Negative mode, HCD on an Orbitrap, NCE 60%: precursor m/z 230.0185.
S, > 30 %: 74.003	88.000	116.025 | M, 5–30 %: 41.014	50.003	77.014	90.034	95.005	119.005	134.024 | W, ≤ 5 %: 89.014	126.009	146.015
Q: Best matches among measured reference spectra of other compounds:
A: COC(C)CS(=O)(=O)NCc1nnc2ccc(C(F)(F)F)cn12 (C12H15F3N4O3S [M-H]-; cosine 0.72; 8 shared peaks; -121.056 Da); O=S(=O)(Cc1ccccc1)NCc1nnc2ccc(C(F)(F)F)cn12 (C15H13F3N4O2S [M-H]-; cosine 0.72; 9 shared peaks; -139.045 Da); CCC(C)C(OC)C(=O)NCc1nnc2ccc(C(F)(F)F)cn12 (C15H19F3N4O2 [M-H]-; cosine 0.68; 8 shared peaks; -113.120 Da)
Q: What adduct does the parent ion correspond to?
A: [M-H]-
Q: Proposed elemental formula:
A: C8H4F3N3O2
Q: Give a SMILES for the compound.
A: O=C(O)c1nnc2c(C(F)(F)F)cccn12
